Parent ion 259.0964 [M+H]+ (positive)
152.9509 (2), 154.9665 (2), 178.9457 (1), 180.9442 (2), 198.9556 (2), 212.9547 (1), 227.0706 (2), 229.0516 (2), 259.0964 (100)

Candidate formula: C15H14O4. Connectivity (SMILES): c12ccc(=O)oc1cc1c(c2OC)C=CC(C)(C)O1. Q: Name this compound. Xanthoxyletin. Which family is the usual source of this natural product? Rutaceae. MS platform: Orbitrap ID-X. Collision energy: NCE 20.
